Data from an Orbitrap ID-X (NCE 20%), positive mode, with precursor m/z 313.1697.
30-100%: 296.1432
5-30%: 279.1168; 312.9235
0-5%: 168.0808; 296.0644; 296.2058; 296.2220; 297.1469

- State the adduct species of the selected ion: [M+H]+
- Formula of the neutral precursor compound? C22H20N2
- Note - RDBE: 14
